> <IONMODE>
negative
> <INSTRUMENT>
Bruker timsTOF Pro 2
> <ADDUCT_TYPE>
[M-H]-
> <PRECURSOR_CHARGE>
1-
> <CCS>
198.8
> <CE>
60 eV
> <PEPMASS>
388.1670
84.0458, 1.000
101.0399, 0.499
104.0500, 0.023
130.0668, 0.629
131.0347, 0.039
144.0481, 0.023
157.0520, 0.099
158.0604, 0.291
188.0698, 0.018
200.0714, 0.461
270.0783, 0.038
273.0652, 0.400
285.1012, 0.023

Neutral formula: C23H23N3O3
Which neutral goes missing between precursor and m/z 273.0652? C6H13NO
Identify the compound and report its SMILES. Cn1cc(C(=O)NC(CN2CCCC2=O)c2ccccc2)c2ccccc2c1=O
